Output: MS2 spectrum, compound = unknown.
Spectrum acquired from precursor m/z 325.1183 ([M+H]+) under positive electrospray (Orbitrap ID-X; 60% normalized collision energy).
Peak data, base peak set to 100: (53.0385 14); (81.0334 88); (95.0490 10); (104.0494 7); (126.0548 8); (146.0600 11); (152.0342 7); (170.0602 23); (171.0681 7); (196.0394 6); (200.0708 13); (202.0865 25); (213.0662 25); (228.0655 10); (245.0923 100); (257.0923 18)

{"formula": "C18H16N2O4", "rdbe": "12", "smiles": "O=C(NCc1ccco1)c1cn(-c2ccccc2)c(=O)cc1OC"}
